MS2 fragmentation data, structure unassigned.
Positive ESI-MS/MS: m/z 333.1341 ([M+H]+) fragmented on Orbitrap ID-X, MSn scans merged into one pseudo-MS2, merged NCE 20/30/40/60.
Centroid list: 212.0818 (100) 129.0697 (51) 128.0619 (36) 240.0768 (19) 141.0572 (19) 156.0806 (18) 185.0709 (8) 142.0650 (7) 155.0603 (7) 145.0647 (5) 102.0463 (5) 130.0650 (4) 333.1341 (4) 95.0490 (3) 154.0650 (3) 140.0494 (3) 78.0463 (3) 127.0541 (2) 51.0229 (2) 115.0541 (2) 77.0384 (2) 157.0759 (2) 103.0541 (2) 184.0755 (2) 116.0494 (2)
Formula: C19H16N4O2
Smiles: Cc1ccc2ncc3c(=O)n(CC(=O)Nc4ccccc4)[nH]c3c2c1
Name: 2-{8-METHYL-3-OXO-2H,3H,5H-PYRAZOLO[4,3-C]QUINOLIN-2-YL}-N-PHENYLACETAMIDE
